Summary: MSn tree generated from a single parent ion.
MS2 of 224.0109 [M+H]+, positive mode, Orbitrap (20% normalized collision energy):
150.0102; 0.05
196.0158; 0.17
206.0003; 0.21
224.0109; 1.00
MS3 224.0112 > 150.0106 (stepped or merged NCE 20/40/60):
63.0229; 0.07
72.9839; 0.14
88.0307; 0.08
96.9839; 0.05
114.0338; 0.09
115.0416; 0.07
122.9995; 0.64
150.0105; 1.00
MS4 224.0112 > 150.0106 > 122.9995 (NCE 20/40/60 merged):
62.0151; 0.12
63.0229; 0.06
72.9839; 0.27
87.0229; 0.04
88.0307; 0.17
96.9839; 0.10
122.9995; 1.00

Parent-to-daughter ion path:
C10H7ClNO3+ -(C2H2O3)-> C8H5ClN+ -(CHN)-> C7H4Cl+
FORMULA: C10H6ClNO3
SMILES: O=C(O)c1ncoc1-c1ccccc1Cl
